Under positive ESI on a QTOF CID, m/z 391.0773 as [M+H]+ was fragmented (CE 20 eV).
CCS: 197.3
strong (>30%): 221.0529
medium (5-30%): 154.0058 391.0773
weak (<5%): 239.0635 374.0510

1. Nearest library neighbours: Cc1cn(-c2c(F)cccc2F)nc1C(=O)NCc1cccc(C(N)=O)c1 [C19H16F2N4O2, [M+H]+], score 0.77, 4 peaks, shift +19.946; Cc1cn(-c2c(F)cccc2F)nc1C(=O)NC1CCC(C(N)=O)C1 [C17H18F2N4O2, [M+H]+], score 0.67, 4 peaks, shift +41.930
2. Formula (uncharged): C18H13ClF2N4O2
3. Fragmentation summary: 374.0510 C18H11ClF2N3O2+; 154.0058 C7H5ClNO+
4. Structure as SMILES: Cc1cc(C(=O)Nc2ccc(C(N)=O)c(Cl)c2)nn1-c1ccc(F)cc1F
